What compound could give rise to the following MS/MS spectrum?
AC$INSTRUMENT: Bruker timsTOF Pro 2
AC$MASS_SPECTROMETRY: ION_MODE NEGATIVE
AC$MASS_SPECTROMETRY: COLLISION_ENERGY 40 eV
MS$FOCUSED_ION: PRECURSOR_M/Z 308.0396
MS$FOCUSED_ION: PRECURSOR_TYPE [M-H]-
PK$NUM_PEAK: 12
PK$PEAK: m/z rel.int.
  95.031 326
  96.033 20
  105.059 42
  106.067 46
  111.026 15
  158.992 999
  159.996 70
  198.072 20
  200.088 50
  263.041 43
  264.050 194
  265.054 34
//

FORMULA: C14H12FNO4S
SMILES: O=C(O)Cc1cccc(NS(=O)(=O)c2ccc(F)cc2)c1
NAME: 2-[3-(4-fluorobenzenesulfonamido)phenyl]acetic acid
